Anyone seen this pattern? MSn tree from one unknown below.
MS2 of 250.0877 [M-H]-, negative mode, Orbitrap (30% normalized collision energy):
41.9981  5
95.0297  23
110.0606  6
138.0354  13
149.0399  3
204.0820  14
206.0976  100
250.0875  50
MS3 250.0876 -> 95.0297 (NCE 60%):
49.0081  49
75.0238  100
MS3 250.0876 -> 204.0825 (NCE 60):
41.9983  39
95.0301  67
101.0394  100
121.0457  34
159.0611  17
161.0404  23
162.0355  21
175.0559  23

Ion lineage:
C13H13FNO3- -(C7H9NO3)-> C6H4F-
C13H13FNO3- -(CH2O2)-> C12H11FNO-
Formula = C13H14FNO3
Smiles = O=C(O)C1CCN(C(=O)c2ccc(F)cc2)CC1
